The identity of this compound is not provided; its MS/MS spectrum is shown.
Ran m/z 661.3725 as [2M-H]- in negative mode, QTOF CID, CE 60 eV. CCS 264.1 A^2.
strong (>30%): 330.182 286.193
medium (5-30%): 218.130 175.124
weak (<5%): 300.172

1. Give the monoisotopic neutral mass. 331.1896
2. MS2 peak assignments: 330.182 C18H24N3O3-, 286.193 C17H24N3O-, 218.130 C12H16N3O-, 175.124 C11H15N2-
3. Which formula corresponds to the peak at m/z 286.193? C17H24N3O-
4. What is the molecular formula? C18H25N3O3
5. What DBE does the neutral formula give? 8
6. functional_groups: carboxylic acid; amide; aniline nitrogen; pyridine; piperidine; pyrrolidine
7. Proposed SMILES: c1c(C(=O)N2CCC(C)(C(=O)O)C2)ccnc1N1CCCCC1C
8. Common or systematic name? 3-methyl-1-[2-(2-methylpiperidin-1-yl)pyridine-4-carbonyl]pyrrolidine-3-carboxylic acid
